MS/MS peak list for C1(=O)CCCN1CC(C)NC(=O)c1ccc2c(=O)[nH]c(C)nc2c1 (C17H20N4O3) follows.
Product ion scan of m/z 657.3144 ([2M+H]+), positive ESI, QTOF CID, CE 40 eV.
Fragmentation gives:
125.108:0.19 (C7H13N2+),126.092:0.12 (C7H12NO+),187.051:0.06 (C10H7N2O2+),244.109:0.02 (C13H14N3O2+),329.162:1.00 (C17H21N4O3+)
Ion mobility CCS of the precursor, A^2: 240.8
